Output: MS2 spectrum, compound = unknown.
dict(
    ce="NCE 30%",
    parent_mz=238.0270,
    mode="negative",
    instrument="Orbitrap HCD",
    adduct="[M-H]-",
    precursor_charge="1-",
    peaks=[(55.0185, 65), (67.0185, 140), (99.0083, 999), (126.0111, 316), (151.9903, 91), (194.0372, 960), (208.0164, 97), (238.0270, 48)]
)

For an [M-H]- ion, the uncharged species has mass 238.0270 + 1.0073 = 239.0343 Da.
Accurate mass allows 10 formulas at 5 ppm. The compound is C11H10ClNO3 (-2.7 ppm, 7 rings plus double bonds).
Main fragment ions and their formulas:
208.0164 C10H7ClNO2-, loss of formaldehyde (CH2O)
194.0372 C10H9ClNO-, loss of carbon dioxide (CO2)
126.0111 C6H5ClN-, loss of C5H4O3
99.0083 C4H3O3-, loss of C7H6ClN
67.0185 C4H3O-, loss of C7H6ClNO2
Likely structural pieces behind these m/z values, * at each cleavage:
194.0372 *C1CC(=O)N(c2ccc(Cl)cc2)C1
126.0111 *N(*)c1ccc(Cl)cc1
99.0083 *C(=O)CC(*)C(=O)O
Identified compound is 1-(4-chlorophenyl)-5-oxopyrrolidine-3-carboxylic acid; C11H10ClNO3; O=C(O)C1CC(=O)N(c2ccc(Cl)cc2)C1
Stereo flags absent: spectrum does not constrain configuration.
